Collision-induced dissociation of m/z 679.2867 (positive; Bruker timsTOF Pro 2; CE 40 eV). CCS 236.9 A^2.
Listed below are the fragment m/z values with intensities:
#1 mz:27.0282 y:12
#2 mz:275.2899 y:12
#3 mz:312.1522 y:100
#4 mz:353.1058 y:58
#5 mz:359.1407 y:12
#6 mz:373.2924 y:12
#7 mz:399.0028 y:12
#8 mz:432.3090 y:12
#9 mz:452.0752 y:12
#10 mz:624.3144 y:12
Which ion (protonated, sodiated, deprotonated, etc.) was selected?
[2M+H]+
Give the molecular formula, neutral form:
C16H19F2N3O3
What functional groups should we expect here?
lactam; tertiary amine; benzene ring; piperazine
What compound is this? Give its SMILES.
N1(C2CCCN(c3ccc(OC(F)F)cc3)C2=O)CCNC(=O)C1
